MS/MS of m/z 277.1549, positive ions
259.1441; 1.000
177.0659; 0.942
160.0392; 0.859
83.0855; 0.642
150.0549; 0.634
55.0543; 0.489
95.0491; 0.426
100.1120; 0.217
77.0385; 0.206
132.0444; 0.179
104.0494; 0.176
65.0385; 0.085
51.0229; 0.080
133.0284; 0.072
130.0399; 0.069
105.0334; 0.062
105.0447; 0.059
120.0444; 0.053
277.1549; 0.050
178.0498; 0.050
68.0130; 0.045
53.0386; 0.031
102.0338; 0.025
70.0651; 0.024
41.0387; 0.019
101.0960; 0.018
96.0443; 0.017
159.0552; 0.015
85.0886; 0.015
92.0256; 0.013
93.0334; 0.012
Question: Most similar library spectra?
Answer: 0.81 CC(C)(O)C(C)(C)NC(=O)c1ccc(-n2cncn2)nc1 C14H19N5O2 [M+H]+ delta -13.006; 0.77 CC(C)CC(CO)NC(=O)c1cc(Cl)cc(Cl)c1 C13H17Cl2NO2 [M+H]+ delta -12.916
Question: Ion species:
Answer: [M+H]+
Question: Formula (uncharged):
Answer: C15H20N2O3
Question: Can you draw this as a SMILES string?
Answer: CC(C)(O)C(C)(C)NC(=O)Cc1noc2ccccc12
Question: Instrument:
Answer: Orbitrap ID-X, MSn scans merged into one pseudo-MS2
Question: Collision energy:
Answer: merged NCE 15/20/40/60
